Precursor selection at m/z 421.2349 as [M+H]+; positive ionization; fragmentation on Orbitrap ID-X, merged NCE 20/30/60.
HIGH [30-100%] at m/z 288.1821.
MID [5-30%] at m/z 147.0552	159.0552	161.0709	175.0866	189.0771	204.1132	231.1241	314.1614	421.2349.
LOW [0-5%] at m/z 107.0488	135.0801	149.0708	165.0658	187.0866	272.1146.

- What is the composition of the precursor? C23H29N6O2+
- What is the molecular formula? C23H28N6O2
- Hydrogen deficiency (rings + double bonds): 13
- Translate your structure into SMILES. C(C)(C)c1noc(-c2cccnc2N2CCCN(C(=O)NCc3ccccc3)CC2)n1
- State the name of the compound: N-BENZYL-4-{3-[3-(PROPAN-2-YL)-1,2,4-OXADIAZOL-5-YL]PYRIDIN-2-YL}-1,4-DIAZEPANE-1-CARBOXAMIDE
